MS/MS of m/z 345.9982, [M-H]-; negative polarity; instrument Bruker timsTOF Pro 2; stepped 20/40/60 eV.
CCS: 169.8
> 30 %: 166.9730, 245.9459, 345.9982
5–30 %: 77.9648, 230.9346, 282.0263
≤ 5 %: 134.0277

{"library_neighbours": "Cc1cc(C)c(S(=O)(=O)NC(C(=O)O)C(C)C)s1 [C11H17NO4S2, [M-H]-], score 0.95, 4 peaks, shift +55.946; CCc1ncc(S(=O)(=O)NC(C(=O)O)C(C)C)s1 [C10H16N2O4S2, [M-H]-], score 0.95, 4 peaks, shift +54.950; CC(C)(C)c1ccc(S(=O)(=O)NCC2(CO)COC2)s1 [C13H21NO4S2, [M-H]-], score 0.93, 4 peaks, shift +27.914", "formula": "C13H14ClNO4S2", "smiles": "CCCC(NS(=O)(=O)c1sc2ccccc2c1Cl)C(=O)O", "name": "2-(3-chloro-1-benzothiophene-2-sulfonamido)pentanoic acid"}
